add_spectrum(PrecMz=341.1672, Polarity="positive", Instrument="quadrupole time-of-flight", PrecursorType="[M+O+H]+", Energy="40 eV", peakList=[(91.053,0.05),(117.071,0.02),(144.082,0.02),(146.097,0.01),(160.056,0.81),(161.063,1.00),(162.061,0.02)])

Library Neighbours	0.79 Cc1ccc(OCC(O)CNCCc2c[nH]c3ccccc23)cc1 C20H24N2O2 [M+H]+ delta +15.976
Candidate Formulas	C11H24N4O7 (+1.6 ppm), C20H21FN2O (+3.8 ppm), C16H27ClF2O2 (-5.4 ppm); 31 CHNOPSFCl formulas within 10 ppm
Formula	C20H21FN2O
Precursor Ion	C20H22FN2O2+
Fragments	161.063 C10H8FN+, 160.056 C10H7FN+, 91.053 C7H7+
Groups	alcohol; tertiary amine; benzene ring; pyridine; aryl fluoride
Smiles	c12ncccc1cc(F)cc2CN(C)CC(O)Cc1ccccc1
